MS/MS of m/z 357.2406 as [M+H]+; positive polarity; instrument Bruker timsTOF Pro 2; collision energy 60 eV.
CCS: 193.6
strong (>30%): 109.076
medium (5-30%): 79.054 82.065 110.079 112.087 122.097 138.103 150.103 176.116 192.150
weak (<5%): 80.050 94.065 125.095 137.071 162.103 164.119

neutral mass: 356.2325
precursor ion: C19H29N6O+
fragments: 192.150 C11H18N3+; 109.076 C6H9N2+; 82.065 C5H8N+
formula: C19H28N6O
smiles: Cc1cc(C)n(CC(=O)N2CC(c3nc(C(C)C)n[nH]3)C(C3CC3)C2)n1
